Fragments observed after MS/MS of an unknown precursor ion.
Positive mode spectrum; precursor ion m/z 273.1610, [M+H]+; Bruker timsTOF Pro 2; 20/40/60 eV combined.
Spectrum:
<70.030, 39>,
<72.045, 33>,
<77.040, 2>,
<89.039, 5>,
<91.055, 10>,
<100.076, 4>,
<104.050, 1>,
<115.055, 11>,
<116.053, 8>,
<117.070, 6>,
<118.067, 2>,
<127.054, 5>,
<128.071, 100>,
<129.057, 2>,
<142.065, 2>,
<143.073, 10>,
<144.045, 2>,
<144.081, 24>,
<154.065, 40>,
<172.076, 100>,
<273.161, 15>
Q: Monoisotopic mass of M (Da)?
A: 272.1525
Q: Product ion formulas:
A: 172.076 C11H10NO+; 154.065 C11H8N+; 128.071 C6H10NO2+
Q: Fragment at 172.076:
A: C11H10NO+
Q: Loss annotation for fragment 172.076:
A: C5H11NO
Q: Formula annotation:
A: C16H20N2O2
Q: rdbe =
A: 8
Q: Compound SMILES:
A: CCn1c(C(=O)N2CCOCC2C)cc2ccccc21
Q: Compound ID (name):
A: 1-ethyl-2-(3-methylmorpholine-4-carbonyl)-1H-indole
